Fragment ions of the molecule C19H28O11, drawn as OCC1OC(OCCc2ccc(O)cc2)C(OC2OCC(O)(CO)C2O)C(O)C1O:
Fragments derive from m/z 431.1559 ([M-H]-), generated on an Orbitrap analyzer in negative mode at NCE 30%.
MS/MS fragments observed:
44.9978 <0.240> CHO2-, 59.0135 <0.553> C2H3O2-, 71.0135 <0.489> C3H3O2-, 89.0240 <0.996> C3H5O3-, 99.0084 <1.000> C4H3O3-, 101.0241 <0.407> C4H5O3-, 113.0241 <0.627> C5H5O3-, 119.0346 <0.340> C4H7O4-, 119.0500 <0.185> C8H7O-, 131.0345 <0.200> C5H7O4-, 149.0451 <0.516> C5H9O5-, 153.0918 <0.132> C9H13O2-, 161.0451 <0.419> C6H9O5-, 191.0554 <0.643> C7H11O6-, 299.1118 <0.297> C14H19O7-, 431.1535 <0.199> C19H27O11-
